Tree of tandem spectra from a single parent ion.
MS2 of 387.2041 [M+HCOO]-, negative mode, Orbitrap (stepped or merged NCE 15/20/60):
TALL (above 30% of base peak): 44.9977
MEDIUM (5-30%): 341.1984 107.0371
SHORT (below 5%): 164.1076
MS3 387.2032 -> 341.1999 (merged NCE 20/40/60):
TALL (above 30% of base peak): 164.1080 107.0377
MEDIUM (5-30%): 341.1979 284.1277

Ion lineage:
C20H27N4O4- -(CH2O2)-> C19H25N4O2-
Formula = C19H26N4O2
Smiles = CCCCOc1ccc(NC(=O)NCc2cnn3c2CCCC3)cc1
